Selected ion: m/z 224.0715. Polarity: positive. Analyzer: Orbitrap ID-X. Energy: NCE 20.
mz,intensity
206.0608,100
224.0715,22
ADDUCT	[M+H]+
NEUTRAL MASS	223.0645
FORMULA	C11H10FNO3
FRAGMENTS	206.0608 C11H9FNO2+
SMILES	O=C(O)c1cc(N2CCCC2=O)ccc1F
